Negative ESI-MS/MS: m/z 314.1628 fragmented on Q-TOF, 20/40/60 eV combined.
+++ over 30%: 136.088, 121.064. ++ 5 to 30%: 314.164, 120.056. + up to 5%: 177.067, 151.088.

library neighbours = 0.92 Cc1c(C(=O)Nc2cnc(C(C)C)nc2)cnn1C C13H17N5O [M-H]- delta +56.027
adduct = [M-H]-
candidate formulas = C16H21N5O2 (+1.7 ppm), C12H26FNO7 (+2.4 ppm), C8H26ClN9S (-6.2 ppm), C13H25N5O2S (-8.9 ppm), C9H26N5O5P (+9.3 ppm); 24 CHNOPSFCl formulas within 10 ppm
formula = C16H21N5O2
precursor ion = C16H20N5O2-
rdbe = 9
smiles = c1cc(N(C)C)ncc1NC(=O)NCc1cccnc1OCC
